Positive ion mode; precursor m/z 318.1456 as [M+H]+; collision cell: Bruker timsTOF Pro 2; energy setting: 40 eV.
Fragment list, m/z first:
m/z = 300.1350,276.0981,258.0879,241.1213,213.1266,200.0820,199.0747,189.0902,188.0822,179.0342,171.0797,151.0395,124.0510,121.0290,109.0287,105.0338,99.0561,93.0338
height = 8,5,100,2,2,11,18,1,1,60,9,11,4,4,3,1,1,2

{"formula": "C16H19N3O4", "groups": "carboxylic acid, amide, benzene ring, pyrazole", "smiles": "Cc1cc(NC(=O)c2cccc(OCC(=O)O)c2)nn1C(C)C"}
